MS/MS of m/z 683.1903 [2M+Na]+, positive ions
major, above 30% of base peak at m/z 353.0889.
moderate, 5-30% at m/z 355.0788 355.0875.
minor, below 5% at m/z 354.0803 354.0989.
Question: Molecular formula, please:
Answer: C15H15ClN6O
Question: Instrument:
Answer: Bruker timsTOF Pro 2
Question: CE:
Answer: 40 eV
Question: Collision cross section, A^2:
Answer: 267.9
